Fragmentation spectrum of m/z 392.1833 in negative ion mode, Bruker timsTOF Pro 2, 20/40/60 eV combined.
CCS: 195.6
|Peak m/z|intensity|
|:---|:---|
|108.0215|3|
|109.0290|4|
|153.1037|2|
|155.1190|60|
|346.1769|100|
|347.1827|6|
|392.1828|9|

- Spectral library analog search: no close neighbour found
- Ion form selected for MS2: [M+HCOO]-
- What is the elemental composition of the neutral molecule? C18H25N3O4
- Can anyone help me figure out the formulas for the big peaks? 346.1769 C18H24N3O4-, 155.1190 C8H15N2O-, 109.0290 C6H5O2-
- Identify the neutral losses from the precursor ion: CH2O2 (formic acid from the adduct) to 346.1769
- Translate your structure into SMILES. CC(=O)NCC1CCN(C(=O)NCC2COc3ccccc3O2)CC1
